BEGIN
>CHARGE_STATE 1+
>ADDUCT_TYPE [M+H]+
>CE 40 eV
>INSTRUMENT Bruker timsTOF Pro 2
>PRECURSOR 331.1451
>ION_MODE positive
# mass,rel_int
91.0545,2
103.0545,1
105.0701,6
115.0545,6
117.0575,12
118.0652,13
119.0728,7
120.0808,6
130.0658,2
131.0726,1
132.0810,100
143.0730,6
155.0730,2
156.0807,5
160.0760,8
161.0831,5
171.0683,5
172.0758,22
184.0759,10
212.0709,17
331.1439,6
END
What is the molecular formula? C21H18N2O2
SMILES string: O=C(COc1ccc(-c2ccccc2)nc1)N1CCc2ccccc21
Which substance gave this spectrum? 1-(2,3-dihydro-1H-indol-1-yl)-2-[(6-phenylpyridin-3-yl)oxy]ethan-1-one
